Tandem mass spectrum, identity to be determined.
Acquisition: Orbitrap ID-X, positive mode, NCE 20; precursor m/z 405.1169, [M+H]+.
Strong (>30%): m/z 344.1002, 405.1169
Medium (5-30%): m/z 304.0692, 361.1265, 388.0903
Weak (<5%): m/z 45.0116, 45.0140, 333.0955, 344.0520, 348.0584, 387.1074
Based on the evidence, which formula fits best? C19H15F3N4O3. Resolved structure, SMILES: NC1CCN(c2nc3c(cc2F)c(=O)c(C(=O)O)cn3-c2ccc(F)cc2F)C1. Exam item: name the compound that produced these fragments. Tosufloxacin.
